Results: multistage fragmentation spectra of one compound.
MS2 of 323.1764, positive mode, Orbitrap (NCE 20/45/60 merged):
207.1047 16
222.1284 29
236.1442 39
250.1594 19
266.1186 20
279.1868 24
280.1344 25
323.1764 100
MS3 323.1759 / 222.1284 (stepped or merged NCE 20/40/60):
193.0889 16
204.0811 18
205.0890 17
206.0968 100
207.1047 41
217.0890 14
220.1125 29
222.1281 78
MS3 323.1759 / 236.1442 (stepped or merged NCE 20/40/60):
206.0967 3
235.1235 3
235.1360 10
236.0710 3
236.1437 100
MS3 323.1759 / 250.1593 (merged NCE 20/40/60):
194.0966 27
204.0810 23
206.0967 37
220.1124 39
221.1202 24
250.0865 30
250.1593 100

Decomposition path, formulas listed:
C20H23N2O2+, minus C4H7NO2 gives C16H16N+
C20H23N2O2+, minus C3H5NO2 gives C17H18N+
C20H23N2O2+, minus C2H3NO2 gives C18H20N+
Q: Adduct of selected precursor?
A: [M+H]+
Q: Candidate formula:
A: C20H22N2O2
Q: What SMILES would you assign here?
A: CCC12C=C(C(=O)O)n3c4c(c5ccccc53)CCN(CCC1)C42
Q: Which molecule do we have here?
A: Apovincaminic acid
